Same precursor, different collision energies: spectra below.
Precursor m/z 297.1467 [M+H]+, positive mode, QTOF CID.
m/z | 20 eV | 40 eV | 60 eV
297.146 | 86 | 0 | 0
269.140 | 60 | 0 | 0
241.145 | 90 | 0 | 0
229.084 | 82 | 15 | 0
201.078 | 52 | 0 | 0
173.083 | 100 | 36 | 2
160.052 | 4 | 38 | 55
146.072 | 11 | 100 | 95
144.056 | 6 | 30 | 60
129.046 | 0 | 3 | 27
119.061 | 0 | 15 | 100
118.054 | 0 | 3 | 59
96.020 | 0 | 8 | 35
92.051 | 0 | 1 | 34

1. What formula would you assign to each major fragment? 229.084 C10H9N6O+, 160.052 C8H6N3O+, 146.072 C8H8N3+, 144.056 C8H6N3+, 129.046 C8H5N2+, 119.061 C7H7N2+, 118.054 C7H6N2+, 96.020 C3H2N3O+
2. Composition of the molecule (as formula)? C15H16N6O
3. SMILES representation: O=C(Nc1nc2ccccc2n1C1CCCC1)c1c[nH]nn1
